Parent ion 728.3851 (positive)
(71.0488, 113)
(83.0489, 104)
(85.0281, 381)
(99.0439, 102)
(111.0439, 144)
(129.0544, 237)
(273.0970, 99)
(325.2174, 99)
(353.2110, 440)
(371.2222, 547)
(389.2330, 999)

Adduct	[M+NH4]+
Formula	C36H54O14
Fragments	389.2330 C23H33O5+; 371.2222 C23H31O4+; 353.2110 C23H29O3+
Smiles	COC1C(O)C(OC2CCC3(C=O)C(CCC4C3CCC3(C)C(C5=CC(=O)OC5)CCC43O)C2)OC(C)C1OC1OC(CO)C(O)C(O)C1O
Name	Boivinide A
Main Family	Apocynaceae
Instrument	Orbitrap ID-X
Collision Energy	stepped or merged NCE 15/20/60
